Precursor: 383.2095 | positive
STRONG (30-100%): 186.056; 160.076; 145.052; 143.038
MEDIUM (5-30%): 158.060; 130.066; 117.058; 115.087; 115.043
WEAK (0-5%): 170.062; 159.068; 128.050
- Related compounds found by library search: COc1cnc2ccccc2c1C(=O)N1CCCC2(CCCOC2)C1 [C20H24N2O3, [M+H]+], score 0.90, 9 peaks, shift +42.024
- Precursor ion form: [M+H]+
- Give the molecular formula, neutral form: C21H26N4O3
- Rings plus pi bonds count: 11
- Any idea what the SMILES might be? CCN1CCN(C2CCN(C(=O)c3c(OC)cnc4ccccc34)CC2)C1=O
- Instrument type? Bruker timsTOF Pro 2
- CE: 60 eV
- Collision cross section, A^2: 193.6
